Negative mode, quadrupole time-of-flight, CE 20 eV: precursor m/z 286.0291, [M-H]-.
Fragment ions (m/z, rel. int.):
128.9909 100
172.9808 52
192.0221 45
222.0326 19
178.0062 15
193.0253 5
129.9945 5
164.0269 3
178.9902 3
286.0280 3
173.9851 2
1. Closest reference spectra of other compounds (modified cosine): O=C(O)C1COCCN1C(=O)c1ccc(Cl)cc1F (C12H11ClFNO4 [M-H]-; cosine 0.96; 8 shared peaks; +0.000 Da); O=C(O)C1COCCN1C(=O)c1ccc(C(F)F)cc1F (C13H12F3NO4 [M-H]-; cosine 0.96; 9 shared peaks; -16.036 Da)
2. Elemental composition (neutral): C12H11ClFNO4
3. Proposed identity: 4-(5-chloro-2-fluorobenzoyl)morpholine-3-carboxylic acid
4. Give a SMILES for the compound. O=C(O)C1COCCN1C(=O)c1cc(Cl)ccc1F
